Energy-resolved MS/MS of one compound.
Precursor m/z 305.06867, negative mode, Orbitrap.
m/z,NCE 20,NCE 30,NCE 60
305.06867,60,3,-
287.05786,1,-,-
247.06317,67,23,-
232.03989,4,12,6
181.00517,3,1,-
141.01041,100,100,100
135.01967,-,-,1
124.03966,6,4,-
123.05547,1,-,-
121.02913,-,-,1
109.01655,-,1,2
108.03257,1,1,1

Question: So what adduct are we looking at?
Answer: [M-H]-
Question: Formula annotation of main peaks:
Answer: 247.06317 C13H12ClN2O-
Question: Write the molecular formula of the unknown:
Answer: C15H15ClN2O3
Question: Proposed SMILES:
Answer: COc1ccc(NC(=O)COc2ccc(Cl)cc2C)cn1
